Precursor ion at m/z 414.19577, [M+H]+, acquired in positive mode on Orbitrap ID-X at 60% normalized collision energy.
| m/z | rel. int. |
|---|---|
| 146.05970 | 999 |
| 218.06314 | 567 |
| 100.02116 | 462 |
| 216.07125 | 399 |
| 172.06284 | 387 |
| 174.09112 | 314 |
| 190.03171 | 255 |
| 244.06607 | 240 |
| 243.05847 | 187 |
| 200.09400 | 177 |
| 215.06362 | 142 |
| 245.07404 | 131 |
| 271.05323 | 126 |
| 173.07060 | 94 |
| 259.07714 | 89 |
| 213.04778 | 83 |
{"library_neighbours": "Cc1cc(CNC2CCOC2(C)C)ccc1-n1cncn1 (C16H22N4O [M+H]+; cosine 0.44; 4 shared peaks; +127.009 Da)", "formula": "C21H27N5O2S", "precursor_ion": "C21H28N5O2S+", "fragments": "173.07060 C10H9N2O+; 100.02116 C4H6NS+", "smiles": "c1(C)c(-c2nc(C)c(C(=O)NCCC(C)C)s2)nnn1-c1ccc(OCC)cc1"}
